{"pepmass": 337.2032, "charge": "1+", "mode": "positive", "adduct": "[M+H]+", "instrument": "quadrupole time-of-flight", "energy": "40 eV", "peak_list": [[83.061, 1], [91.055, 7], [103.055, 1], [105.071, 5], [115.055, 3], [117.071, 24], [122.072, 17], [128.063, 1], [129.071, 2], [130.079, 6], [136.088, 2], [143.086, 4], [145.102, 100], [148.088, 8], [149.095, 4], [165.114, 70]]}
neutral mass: 336.1950
candidate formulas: C20H24N4O (+2.7 ppm), C13H21FN10 (+7.3 ppm), C17H34ClO2P (-7.6 ppm), C14H29ClN4O3 (+9.2 ppm); 25 CHNOPSFCl formulas within 10 ppm
formula: C20H24N4O
diagnostic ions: 91.055 = benzyl/tropylium
groups: amide; benzene ring; piperazine
smiles: O=C(C1CCc2ccccc2CC1)N1CCN(c2cccnn2)CC1
